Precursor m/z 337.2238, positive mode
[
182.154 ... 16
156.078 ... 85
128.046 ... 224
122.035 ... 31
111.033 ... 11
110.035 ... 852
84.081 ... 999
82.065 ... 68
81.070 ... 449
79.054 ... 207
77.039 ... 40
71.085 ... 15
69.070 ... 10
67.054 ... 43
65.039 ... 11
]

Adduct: [M+H]+
Neutral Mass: 336.2161
Candidate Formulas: C17H28N4O3 (+1.1 ppm), C17H36O2S2 (+2.5 ppm), C16H33ClN2O3 (-4.3 ppm), C15H27F3N4O (+8.4 ppm), C17H33FO3S (+9.2 ppm); 19 CHNOPSFCl formulas within 10 ppm
Formula: C17H28N4O3
Precursor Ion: C17H29N4O3+
Fragments: 128.046 C4H6N3O2+, 110.035 C4H4N3O+, 84.081 C5H10N+, 81.070 C6H9+, 79.054 C6H7+
Smiles: CCOC(=O)c1cnn(C2CCN(C(=O)CCC(C)C)CC2)c1N
Name: ethyl 5-amino-1-[1-(4-methylpentanoyl)piperidin-4-yl]-1H-pyrazole-4-carboxylate
Instrument: Bruker timsTOF Pro 2
Collision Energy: 60 eV
Ccs: 183.2
